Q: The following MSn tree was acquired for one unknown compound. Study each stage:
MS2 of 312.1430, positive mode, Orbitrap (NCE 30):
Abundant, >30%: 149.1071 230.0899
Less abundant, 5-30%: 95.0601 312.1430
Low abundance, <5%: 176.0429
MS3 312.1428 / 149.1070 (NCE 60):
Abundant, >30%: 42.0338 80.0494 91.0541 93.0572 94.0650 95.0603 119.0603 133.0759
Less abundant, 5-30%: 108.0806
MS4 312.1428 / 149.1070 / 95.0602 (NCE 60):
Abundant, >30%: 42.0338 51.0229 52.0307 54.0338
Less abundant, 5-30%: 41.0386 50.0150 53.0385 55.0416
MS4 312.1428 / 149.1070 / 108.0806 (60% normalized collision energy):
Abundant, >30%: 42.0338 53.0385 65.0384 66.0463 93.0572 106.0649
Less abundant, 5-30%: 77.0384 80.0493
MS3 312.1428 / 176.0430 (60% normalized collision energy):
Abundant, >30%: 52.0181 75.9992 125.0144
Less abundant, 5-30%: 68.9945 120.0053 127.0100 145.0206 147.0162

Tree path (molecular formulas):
C14H17F3N5+, minus C5H4F3N3 gives C9H13N2+, minus C4H6 gives C5H7N2+
C14H17F3N5+, minus C5H4F3N3 gives C9H13N2+, minus C2H3N gives C7H10N+
C14H17F3N5+, minus C8H12N2 gives C6H5F3N3+
{"adduct": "[M+H]+", "formula": "C14H16F3N5", "smiles": "C1CCC(c2cnn(C)c2)N(c2cc(C(F)(F)F)ncn2)C1"}
